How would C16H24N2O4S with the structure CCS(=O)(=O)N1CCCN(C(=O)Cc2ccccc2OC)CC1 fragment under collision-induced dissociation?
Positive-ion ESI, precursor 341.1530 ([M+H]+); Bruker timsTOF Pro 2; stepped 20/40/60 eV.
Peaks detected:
91.054 65 C7H7+
93.070 7 C7H9+
99.092 12 C5H11N2+
101.108 6 C5H13N2+
121.065 63 C8H9O+
193.101 100
195.098 6
341.154 37 C16H25N2O4S+
Collision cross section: 172.3
